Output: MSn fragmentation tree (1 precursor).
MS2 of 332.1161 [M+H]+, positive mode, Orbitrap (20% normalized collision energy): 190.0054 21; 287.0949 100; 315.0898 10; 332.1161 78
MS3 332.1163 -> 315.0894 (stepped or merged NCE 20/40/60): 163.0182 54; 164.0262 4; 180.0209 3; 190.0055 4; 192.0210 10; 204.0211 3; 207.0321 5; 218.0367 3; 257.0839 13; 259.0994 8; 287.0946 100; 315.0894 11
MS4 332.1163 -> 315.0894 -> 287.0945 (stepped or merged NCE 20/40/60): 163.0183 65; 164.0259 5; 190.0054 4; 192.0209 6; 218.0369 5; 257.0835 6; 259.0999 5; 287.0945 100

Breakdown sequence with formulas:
C17H19ClN3O2+ -(H3N)-> C17H16ClN2O2+ -(CO)-> C16H16ClN2O+
Suggest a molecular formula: C17H18ClN3O2
What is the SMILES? NC(=O)C1(NC(=O)c2ccc(Cl)c3ncccc23)CCCCC1
